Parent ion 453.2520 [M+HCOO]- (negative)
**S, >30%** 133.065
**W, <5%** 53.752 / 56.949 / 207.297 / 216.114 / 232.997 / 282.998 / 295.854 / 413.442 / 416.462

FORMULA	C24H32N4O2
NAME	N-{[2-methyl-6-(pyrrolidin-1-yl)pyridin-4-yl]methyl}-2-(2-phenylethyl)morpholine-4-carboxamide
SMILES	Cc1cc(CNC(=O)N2CCOC(CCc3ccccc3)C2)cc(N2CCCC2)n1
INSTRUMENT	Bruker timsTOF Pro 2
COLLISION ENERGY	40 eV
CCS	215.0
